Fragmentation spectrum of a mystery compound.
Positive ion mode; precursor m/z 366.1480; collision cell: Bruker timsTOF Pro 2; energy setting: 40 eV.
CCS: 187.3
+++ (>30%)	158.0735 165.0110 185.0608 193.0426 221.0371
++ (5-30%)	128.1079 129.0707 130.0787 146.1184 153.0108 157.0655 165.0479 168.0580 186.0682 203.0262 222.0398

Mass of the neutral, [M+H]+ basis: 366.1480 - 1.0073 = 365.1407 Da
Accurate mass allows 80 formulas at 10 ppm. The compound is C19H24ClNO4 (+3.7 ppm, 8 rings plus double bonds).
Annotated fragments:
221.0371 C12H10ClO2+, loss of C7H15NO2
193.0426 C11H10ClO+, loss of C8H15NO3
185.0608 C12H9O2+, loss of C7H16ClNO2
165.0110 C9H6ClO+, loss of C10H19NO3
157.0655 C11H9O+, loss of C8H16ClNO3
129.0707 C10H9+, loss of C9H16ClNO4
128.1079 C7H14NO+, loss of C12H11ClO3
We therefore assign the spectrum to O=C(NCC1(CCO)CCOC1)C1CC12CCOc1ccc(Cl)cc12, a compound of formula C19H24ClNO4.
